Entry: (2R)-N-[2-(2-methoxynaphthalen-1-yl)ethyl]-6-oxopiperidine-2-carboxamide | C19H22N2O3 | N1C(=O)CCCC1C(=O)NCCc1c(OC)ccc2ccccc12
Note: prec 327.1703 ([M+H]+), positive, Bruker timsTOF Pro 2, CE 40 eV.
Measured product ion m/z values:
# > 30 %
170.073 [C12H10O+] / 185.097 [C13H13O+]
# 5–30 %
98.060 [C5H8NO+] / 153.071 [C12H9+] / 154.078 [C12H10+] / 155.086 [C12H11+]
# ≤ 5 %
115.055 [C9H7+] / 129.070 [C10H9+] / 156.058 [C11H8O+] / 157.065 [C11H9O+] / 169.066 [C12H9O+]
Collision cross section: 169.7
